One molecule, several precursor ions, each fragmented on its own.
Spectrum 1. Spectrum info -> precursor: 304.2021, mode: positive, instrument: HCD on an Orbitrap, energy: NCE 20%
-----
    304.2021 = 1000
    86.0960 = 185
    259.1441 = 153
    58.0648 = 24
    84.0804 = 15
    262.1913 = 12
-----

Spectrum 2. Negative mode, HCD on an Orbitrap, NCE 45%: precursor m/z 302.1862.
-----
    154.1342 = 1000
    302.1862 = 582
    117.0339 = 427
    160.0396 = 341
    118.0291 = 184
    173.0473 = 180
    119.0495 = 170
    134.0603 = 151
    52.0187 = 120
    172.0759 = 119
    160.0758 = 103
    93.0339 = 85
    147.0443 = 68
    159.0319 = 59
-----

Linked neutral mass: 303.1948 from 304.2021 as [M+H]+, 303.1935 from 302.1862 as [M-H]-
{"formula": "C17H25N3O2", "fragments": "from the [M+H]+ precursor, 259.1441 C15H19N2O2+; 86.0960 C5H12N+", "smiles": "CN(C)CCCNCCCNc1cc(=O)oc2ccccc12", "name": "4-[(3-{[3-(dimethylamino)propyl]amino}propyl)amino]-2H-chromen-2-one"}
